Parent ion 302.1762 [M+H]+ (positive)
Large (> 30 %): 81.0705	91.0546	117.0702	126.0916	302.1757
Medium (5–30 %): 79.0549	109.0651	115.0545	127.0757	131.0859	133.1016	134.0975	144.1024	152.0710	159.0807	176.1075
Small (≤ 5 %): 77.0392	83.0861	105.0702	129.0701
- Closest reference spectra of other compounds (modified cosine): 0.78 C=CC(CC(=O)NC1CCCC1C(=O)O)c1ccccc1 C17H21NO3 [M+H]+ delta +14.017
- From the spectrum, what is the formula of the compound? C18H23NO3
- Calculated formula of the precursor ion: C18H24NO3+
- Give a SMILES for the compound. C=CC(CC(=O)NC1CCC(C(=O)O)CC1)c1ccccc1
- Instrument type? Bruker timsTOF Pro 2
- CE: 20/40/60 eV combined
